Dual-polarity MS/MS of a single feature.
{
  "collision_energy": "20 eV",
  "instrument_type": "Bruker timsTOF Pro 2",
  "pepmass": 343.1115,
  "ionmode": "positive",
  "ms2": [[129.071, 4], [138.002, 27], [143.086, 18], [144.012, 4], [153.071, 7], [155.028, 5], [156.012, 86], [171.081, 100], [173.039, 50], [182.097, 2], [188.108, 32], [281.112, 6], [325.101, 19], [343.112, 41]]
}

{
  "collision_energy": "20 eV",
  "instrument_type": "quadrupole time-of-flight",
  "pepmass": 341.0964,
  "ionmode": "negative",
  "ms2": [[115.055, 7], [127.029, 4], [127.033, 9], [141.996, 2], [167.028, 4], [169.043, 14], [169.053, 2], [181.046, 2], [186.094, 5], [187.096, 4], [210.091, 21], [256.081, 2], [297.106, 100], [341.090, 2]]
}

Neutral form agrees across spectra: 342.1042 from 343.1115 as [M+H]+, 342.1037 from 341.0964 as [M-H]-.
Based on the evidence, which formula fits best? C18H18N2O3S
Peak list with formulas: from the [M+H]+ precursor, 325.101 C18H17N2O2S+; 188.108 C12H14NO+; 171.081 C12H11O+; 156.012 C6H6NO2S+; 138.002 C6H4NOS+
Top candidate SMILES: O=C(O)c1csc(CCNC(=O)C2CC23CCc2ccccc23)n1
